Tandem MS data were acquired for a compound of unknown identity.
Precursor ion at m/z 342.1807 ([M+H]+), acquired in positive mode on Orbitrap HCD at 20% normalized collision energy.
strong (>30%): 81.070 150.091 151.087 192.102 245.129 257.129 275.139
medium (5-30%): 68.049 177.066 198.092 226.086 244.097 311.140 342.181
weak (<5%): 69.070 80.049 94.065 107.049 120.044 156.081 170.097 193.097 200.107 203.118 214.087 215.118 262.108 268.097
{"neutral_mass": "341.1739", "precursor_ion": "C19H24N3O3+", "fragments": "275.139 C15H19N2O3+; 257.129 C15H17N2O2+; 245.129 C14H17N2O2+; 192.102 C11H14NO2+; 177.066 C9H9N2O2+; 151.087 C8H11N2O+; 150.091 C9H12NO+; 81.070 C6H9+", "formula": "C19H23N3O3", "rdbe": "10", "groups": "amide; benzene ring", "smiles": "CNC(=O)c1cccc(NC(=O)CC2(n3cccc3)CCOCC2)c1"}
